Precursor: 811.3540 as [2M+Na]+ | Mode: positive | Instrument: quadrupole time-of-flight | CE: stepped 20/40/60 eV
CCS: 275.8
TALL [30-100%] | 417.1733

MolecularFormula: C22H26N4OS
